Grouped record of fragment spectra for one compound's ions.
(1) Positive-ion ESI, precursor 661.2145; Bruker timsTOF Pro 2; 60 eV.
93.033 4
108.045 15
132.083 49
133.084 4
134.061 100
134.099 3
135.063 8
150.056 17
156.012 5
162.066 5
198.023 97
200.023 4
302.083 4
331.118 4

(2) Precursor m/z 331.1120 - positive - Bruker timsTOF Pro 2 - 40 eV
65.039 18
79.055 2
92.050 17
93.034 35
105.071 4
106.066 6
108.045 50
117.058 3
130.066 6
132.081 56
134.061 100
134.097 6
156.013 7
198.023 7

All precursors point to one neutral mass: 330.1036 from 661.2145 as [2M+H]+, 330.1047 from 331.1120 as [M+H]+.
1. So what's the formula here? C17H18N2O3S
2. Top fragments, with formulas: from the [2M+H]+ precursor, 198.023 C8H8NO3S+, 156.012 C6H6NO2S+, 134.061 C8H8NO+
3. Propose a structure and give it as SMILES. CC(=O)Nc1ccc(S(=O)(=O)N2CCCc3ccccc32)cc1
4. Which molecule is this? N-[4-(1,2,3,4-tetrahydroquinoline-1-sulfonyl)phenyl]acetamide
